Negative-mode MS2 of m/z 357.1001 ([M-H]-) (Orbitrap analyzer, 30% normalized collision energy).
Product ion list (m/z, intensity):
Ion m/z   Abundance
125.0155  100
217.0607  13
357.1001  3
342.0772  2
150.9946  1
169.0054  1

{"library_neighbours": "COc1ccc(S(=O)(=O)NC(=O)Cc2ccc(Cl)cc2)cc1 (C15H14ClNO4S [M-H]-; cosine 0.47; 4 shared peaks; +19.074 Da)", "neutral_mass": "358.1084", "candidate_formulas": "C11H16FN8O3P (+1.9 ppm), C10H20F5N2O4P (-2.0 ppm), C18H19N2O4P (-2.4 ppm), C19H19ClN2O3 (-2.9 ppm), C12H24ClN2O6P (+3.7 ppm); 54 CHNOPSFCl formulas within 5 ppm", "formula": "C19H19ClN2O3", "groups": "amide, lactam, methoxy, benzene ring, aryl chloride", "smiles": "COc1ccc(NC(=O)Cc2ccc(Cl)cc2)cc1N1CCCC1=O"}
